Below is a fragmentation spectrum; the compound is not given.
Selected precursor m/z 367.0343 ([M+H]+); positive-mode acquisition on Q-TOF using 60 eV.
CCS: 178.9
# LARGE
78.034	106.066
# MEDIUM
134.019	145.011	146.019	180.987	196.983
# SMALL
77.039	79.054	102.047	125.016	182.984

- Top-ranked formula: C16H15ClN2O2S2
- SMILES: Cc1sc2ccc(Cl)cc2c1S(=O)(=O)NC(C)c1ccccn1
